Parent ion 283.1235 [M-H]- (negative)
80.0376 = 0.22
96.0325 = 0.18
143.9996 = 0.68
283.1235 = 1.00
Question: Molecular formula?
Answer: C12H20N4O2S
Question: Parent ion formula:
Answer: C12H19N4O2S-
Question: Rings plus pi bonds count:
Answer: 5
Question: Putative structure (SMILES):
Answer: Cc1[nH]ncc1S(=O)(=O)N1CC2CCCC(N)C2C1
Question: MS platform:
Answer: Orbitrap ID-X
Question: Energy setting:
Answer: stepped or merged NCE 20/45/60
